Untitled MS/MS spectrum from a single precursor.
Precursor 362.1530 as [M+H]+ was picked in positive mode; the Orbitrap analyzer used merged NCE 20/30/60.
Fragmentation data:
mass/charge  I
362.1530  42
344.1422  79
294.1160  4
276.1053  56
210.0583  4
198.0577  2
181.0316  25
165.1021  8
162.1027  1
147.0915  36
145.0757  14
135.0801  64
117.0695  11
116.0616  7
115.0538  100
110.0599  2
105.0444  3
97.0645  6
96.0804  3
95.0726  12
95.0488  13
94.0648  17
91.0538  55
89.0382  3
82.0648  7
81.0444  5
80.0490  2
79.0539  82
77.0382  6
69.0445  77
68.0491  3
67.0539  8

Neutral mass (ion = [M+H]+): 362.1530 - 1.0073 = 361.1457 Da.
Mass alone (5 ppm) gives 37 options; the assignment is C18H23N3O3S, error -0.8 ppm, RDBE 9.
Explaining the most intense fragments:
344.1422 C18H22N3O2S+, loss of water (H2O)
276.1053 C15H18NO2S+, loss of C3H6N2O
147.0915 C9H11N2+, loss of C9H13NO3S
115.0538 C9H7+, loss of C9H17N3O3S
91.0538 C7H7+, loss of C11H17N3O3S; benzyl/tropylium
79.0539 C6H7+, loss of C12H17N3O3S
69.0445 C3H5N2+, loss of C15H19NO3S
Compound: O=S(=O)(NC1CC(Cn2cccn2)CC1O)c1cccc(C2CC2)c1; Formula: C18H23N3O3S
